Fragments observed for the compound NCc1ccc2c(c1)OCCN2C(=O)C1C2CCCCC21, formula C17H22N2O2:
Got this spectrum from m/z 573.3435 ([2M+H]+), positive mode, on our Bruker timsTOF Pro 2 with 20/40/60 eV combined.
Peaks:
Mass: 79.055,95.086,123.081,148.076,258.150,270.150,287.175
Height: 3,14,38,97,10,100,60
CCS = 241.5
